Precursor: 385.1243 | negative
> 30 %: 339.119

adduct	[M+HCOO]-
formula	C14H15F3N6O
fragments	339.119 C14H14F3N6O-
groups	amide, imidazole, trifluoromethyl
smiles	O=C(C1CCc2n[nH]nc2C1)N1CCn2c(cnc2C(F)(F)F)C1
instrument	Orbitrap ID-X
collision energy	NCE 20%
